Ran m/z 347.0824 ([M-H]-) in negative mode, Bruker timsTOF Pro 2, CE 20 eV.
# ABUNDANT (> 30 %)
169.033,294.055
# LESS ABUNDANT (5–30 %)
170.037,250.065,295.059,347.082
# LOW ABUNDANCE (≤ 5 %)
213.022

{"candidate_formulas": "C15H16N4O4S (+1.3 ppm), C9H22Cl2N6O2S (-1.5 ppm), C13H24ClF2O2PS (+1.6 ppm); 108 CHNOPSFCl formulas within 10 ppm", "formula": "C15H16N4O4S", "fragments": "294.055 C12H12N3O4S-; 250.065 C11H12N3O2S-; 213.022 C9H9O4S-; 169.033 C8H9O2S-", "smiles": "CCc1ccc(S(=O)(=O)Nc2ccn(CCC#N)n2)cc1C(=O)O"}
